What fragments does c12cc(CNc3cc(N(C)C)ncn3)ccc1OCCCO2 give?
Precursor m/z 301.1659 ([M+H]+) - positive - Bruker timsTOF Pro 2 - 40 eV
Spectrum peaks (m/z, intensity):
data <- data.frame(mzs = c(77.0394, 79.0550, 91.0549, 95.0611, 107.0499, 107.0860, 115.0546, 117.0704, 123.0446, 135.0445, 135.0808, 145.0656, 151.0983, 163.0757),
  intensities = c(4, 6, 4, 3, 9, 3, 4, 12, 13, 85, 7, 2, 16, 100),
  annotation = c("C6H5+", "C6H7+", "C7H7+", NA, "C7H7O+", "C8H11+", "C9H7+", "C9H9+", "C7H7O2+", "C8H7O2+", "C9H11O+", "C10H9O+", "C7H11N4+", "C10H11O2+"))
